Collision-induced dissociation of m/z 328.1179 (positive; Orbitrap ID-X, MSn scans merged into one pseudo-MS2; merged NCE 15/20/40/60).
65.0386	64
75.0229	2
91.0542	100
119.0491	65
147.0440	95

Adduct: [M+H]+
Neutral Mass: 327.1107
Formula: C18H17NO5
Name: (2S)-3-(4-hydroxyphenyl)-2-[3-(4-hydroxyphenyl)prop-2-enamido]propanoic acid
Smiles: O=C(C=Cc1ccc(O)cc1)NC(Cc1ccc(O)cc1)C(=O)O
